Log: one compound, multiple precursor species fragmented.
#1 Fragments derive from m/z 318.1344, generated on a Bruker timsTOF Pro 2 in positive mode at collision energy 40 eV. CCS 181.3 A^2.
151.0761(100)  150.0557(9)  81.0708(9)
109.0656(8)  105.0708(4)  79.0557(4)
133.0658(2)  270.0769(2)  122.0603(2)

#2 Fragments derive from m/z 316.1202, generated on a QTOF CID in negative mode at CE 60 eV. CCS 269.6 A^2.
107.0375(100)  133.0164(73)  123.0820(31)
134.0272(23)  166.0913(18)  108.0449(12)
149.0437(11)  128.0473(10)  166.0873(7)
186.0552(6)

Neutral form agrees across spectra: 317.1271 from 318.1344 as [M+H]+; 317.1275 from 316.1202 as [M-H]-.
FORMULA	C17H19NO5
FRAGMENTS	from the [M+H]+ precursor, 151.0761 C9H11O2+; 150.0557 C8H8NO2+; 109.0656 C7H9O+; 105.0708 C8H9+; 81.0708 C6H9+
SMILES	COc1cc(C(=O)O)ccc1NC(=O)c1cc(C(C)C)oc1C
NAME	3-methoxy-4-[2-methyl-5-(propan-2-yl)furan-3-amido]benzoic acid
